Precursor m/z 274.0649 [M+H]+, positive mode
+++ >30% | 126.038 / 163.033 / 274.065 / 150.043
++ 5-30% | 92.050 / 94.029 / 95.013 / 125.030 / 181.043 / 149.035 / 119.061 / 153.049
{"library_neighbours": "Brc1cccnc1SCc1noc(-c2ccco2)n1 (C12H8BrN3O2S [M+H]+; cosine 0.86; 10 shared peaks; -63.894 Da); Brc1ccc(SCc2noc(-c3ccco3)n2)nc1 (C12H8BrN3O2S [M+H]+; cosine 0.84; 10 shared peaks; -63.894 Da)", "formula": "C13H11N3O2S", "fragments": "150.043 C7H6N2O2+, 126.038 C6H8NS+, 92.050 C6H6N+", "rdbe": "10", "groups": "thioether; pyridine; furan", "smiles": "Cc1cccnc1SCc1noc(-c2ccco2)n1", "instrument": "Bruker timsTOF Pro 2", "collision_energy": "20 eV", "ccs": "156.6"}
